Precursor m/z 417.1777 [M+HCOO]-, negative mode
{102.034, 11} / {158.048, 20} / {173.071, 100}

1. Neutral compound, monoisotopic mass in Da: 372.1798
2. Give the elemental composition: C19H24N4O4
3. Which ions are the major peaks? 173.071 C10H9N2O-, 158.048 C9H6N2O-
4. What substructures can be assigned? amide, carbamate, benzene ring, piperidine
5. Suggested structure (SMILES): C1CC(NC(=O)Cc2nn(C)c(=O)c3ccccc23)CCN1C(=O)OCC
6. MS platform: Bruker timsTOF Pro 2
7. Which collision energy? 40 eV
8. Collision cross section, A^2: 205.7
